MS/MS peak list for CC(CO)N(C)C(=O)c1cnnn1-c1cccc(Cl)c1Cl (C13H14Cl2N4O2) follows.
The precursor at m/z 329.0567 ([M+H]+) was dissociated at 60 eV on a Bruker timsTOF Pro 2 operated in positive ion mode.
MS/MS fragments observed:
89.038, 38.7%; 108.985, 55.1%; 116.050, 33.6%; 123.000, 42.3%; 144.961, 63.7%; 145.968, 51.7%; 151.019, 100.0%; 171.972, 49.1%
Collision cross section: 167.5
